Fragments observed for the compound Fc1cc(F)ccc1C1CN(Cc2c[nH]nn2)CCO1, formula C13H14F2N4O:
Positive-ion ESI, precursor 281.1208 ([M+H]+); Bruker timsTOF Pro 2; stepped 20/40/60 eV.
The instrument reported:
+++ (30-100%): 127.0363 [C7H5F2+],168.0628 [C9H8F2N+],199.0811,212.0886 [C11H12F2NO+],281.1213 [C13H15F2N4O+]. ++ (5-30%): 82.0438,166.0474 [C9H6F2N+],182.0786 [C10H10F2N+].
